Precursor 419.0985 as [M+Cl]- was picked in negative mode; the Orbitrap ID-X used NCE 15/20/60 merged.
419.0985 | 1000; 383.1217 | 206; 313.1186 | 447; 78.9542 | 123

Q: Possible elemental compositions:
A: C18H19F3N2O4 (-1.5 ppm), C18H25ClF4S (-2.8 ppm), C25H21O2P (+3.1 ppm), C24H17FN2O2 (+4.4 ppm); 67 CHNOPSFCl formulas within 5 ppm
Q: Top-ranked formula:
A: C18H19F3N2O4
Q: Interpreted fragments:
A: 383.1217 C18H18F3N2O4-, 313.1186 C17H17N2O4-
Q: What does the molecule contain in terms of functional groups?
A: amide, alcohol, benzene ring, trifluoromethyl
Q: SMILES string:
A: O=C(NCC(O)(c1ccccc1)C(F)(F)F)c1coc(C2CCOCC2)n1
